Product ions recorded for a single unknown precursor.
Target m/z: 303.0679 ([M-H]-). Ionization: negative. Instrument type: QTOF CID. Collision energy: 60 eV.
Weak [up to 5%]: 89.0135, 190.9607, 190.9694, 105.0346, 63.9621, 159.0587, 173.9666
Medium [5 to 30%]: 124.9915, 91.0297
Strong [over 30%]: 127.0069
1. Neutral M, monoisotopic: 304.0761
2. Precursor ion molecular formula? C11H16ClN4O2S-
3. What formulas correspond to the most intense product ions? 127.0069 C5H4ClN2-, 124.9915 C5H2ClN2-, 91.0297 C5H3N2-, 89.0135 C5HN2-
4. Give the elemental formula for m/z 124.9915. C5H2ClN2-
5. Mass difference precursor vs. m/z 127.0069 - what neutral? C6H12N2O2S
6. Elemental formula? C11H17ClN4O2S
7. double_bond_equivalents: 5
8. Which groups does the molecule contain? secondary amine; aniline nitrogen; sulfonamide; pyridine; piperidine; aryl chloride
9. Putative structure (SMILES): Nc1ncc(Cl)cc1S(=O)(=O)NCC1CCCCN1
